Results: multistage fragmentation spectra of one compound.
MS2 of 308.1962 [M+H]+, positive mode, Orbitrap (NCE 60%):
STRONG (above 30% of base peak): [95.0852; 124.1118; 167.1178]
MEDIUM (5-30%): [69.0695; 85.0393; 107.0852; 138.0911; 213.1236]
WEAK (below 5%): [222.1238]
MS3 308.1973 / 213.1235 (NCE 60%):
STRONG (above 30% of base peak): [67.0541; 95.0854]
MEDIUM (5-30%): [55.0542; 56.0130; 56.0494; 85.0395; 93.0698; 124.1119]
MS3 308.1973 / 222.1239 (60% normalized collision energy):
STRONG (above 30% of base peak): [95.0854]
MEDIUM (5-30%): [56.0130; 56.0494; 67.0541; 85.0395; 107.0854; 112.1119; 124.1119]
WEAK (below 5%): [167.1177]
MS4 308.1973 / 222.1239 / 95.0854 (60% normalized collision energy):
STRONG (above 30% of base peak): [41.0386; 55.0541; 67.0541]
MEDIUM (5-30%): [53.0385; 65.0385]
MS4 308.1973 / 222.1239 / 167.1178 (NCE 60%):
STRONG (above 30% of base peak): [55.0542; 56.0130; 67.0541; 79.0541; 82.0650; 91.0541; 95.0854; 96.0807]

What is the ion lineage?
C16H26N3O3+, minus C5H10O gives C11H16N3O2+, minus C4H5N3O2 gives C7H11+
C16H26N3O3+, minus C5H10O gives C11H16N3O2+, minus C2HNO gives C9H15N2O+
FORMULA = C16H25N3O3
CLASS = Organic acids and derivatives > Carboxylic acids and derivatives > Amino acids, peptides, and analogues
SMILES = CC1CCCCC12NC(=O)N(CC(=O)NC1CCCC1)C2=O
